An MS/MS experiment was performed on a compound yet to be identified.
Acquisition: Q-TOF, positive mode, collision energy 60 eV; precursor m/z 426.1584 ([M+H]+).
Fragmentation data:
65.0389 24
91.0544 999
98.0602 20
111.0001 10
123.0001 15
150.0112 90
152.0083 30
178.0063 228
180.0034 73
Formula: C23H24ClN3O3
Rdbe: 13
Groups: amide, tertiary amine, benzene ring, morpholine, aryl chloride
Smiles: Cc1onc(-c2ccccc2Cl)c1C(=O)NCC1CN(Cc2ccccc2)CCO1
